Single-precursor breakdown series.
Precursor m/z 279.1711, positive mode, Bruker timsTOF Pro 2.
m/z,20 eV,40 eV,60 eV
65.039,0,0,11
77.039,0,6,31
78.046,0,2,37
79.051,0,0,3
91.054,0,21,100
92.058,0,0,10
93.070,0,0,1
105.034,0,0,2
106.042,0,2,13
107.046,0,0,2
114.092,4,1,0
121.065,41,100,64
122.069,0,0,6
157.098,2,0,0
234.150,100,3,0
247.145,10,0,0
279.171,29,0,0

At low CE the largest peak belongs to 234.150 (C14H20NO2+); by high CE, 91.054 (C7H7+) is largest.
- By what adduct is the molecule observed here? [M+H]+
- Assign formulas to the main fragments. 247.145 C14H19N2O2+; 234.150 C14H20NO2+; 121.065 C8H9O+; 106.042 C7H6O+; 91.054 C7H7+; 78.046 C6H6+; 77.039 C6H5+; 65.039 C5H5+
- What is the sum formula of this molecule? C15H22N2O3
- What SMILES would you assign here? c1(CN2CCCC2(COC)C(N)=O)cccc(OC)c1
- What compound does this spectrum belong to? 2-(methoxymethyl)-1-[(3-methoxyphenyl)methyl]pyrrolidine-2-carboxamide
